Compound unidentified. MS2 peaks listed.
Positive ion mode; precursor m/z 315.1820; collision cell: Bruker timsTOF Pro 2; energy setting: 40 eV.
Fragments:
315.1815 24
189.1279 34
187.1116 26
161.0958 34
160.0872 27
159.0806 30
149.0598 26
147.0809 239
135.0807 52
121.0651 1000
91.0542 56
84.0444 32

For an [M+H]+ ion, the uncharged species has mass 315.1820 - 1.0073 = 314.1747 Da.
Of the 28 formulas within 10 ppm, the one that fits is C17H22N4O2 (+1.4 ppm, RDBE 9).
Can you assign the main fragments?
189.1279 C13H17O+, loss of C4H6N4O
161.0958 C11H13O+, loss of C6H10N4O
147.0809 C10H11O+, loss of C7H12N4O
135.0807 C9H11O+, loss of C8H12N4O
121.0651 C8H9O+, loss of C9H14N4O; methoxybenzyl
91.0542 C7H7+, loss of C10H16N4O2; benzyl/tropylium
84.0444 C4H6NO+, loss of C13H17N3O
Each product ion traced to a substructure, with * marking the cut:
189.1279 *CCCC(C*)Cc1ccc(OC)cc1
135.0807 *C(*)Cc1ccc(OC)cc1
121.0651 *Cc1ccc(OC)cc1
91.0542 *Cc1ccc(*)cc1
Compound: COc1ccc(CC2CCCN(C(=O)c3cnnn3C)C2)cc1; Formula: C17H22N4O2
